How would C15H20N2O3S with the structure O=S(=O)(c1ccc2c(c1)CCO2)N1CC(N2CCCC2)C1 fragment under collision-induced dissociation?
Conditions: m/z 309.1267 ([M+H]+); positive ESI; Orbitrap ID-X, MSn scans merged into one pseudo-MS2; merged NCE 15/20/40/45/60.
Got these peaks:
major [over 30%] | 147.0552,309.1267
moderate [5 to 30%] | 65.0385,84.0805,91.0541,98.0961,110.0962,135.0439,137.0596,183.0111
minor [up to 5%] | 97.0883,119.0490
